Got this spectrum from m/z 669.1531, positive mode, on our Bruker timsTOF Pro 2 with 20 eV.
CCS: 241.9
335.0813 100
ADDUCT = [2M+H]+
FORMULA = C14H14N4O4S
RDBE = 10
